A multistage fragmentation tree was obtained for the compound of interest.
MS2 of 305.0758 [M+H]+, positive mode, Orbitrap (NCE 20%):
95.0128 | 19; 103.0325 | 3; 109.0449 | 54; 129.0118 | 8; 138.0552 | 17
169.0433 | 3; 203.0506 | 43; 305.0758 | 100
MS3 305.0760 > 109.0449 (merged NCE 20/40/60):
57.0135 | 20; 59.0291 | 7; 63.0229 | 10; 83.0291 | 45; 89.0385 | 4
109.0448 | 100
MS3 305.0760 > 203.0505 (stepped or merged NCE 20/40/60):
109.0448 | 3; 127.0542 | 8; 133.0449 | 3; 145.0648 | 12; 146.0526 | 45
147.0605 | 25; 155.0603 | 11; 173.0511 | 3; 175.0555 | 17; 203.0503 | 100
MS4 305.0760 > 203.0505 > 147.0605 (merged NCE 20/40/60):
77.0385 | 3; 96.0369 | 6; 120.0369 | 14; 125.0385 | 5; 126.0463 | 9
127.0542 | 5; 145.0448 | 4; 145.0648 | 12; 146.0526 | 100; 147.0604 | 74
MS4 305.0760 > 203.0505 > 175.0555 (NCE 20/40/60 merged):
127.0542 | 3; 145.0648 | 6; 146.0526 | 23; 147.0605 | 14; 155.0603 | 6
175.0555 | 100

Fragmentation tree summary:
C15H14FN2O2S+ -(C8H8N2O2S)-> C7H6F+
1. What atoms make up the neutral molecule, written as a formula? C15H13FN2O2S
2. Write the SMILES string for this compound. O=C(c1ccco1)N1CCN=C1SCc1cccc(F)c1
